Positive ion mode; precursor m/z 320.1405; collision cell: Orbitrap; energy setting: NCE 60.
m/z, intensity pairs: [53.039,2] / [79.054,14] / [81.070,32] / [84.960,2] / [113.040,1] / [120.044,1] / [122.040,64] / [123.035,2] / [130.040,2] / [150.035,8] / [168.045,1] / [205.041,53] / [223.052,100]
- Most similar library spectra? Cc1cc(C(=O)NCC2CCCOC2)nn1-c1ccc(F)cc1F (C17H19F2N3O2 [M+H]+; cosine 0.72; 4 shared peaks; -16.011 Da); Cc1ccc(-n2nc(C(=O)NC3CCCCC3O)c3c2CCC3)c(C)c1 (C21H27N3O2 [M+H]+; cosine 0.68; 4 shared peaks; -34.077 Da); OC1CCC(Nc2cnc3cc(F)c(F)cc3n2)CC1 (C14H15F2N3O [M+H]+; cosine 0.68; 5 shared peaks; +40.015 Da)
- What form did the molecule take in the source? [M+H]+
- Theoretical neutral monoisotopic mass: 319.1332
- Which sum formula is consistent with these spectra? C16H18FN3O3
- Peak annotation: 205.041 C10H6FN2O2+, 81.070 C6H9+, 79.054 C6H7+
- Connectivity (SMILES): O=C(NC1CCC(O)CC1)c1nn(-c2ccccc2F)cc1O
